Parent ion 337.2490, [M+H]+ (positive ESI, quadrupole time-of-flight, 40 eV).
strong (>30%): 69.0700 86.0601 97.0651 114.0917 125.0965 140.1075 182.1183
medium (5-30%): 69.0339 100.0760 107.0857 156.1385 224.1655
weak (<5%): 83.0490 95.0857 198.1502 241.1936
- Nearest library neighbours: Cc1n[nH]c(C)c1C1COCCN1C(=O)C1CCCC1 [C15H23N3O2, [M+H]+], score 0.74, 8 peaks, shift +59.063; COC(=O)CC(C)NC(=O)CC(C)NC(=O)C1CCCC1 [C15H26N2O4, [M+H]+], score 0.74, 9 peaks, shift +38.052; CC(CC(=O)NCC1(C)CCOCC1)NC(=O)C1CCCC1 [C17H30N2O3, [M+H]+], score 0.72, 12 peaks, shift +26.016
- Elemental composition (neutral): C19H32N2O3
- Fragment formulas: 140.1075 C8H14NO+; 125.0965 C8H13O+; 97.0651 C6H9O+; 86.0601 C4H8NO+; 69.0700 C5H9+
- How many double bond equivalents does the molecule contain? 5
- Annotation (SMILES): CC(CC(=O)N(C)C1C2CCOC2C1(C)C)NC(=O)C1CCCC1
